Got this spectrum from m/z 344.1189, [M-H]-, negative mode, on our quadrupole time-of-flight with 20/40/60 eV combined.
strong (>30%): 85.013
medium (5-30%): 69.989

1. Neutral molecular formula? C16H19N5O2S
2. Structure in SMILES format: CCc1nnsc1C(=O)NC1CCN(C(=O)c2ccncc2)CC1
